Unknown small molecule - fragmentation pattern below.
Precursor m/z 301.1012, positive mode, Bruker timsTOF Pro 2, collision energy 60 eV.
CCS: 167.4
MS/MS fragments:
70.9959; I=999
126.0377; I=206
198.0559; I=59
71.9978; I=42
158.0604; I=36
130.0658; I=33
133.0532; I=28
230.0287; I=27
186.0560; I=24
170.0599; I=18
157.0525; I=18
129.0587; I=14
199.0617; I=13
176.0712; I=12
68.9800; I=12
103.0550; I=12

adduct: [M+H]+
neutral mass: 300.0932
precursor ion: C16H17N2O2S+
formula: C16H16N2O2S
rdbe: 10
smiles: CCc1nc(COc2ccnc3cc(OC)ccc23)cs1
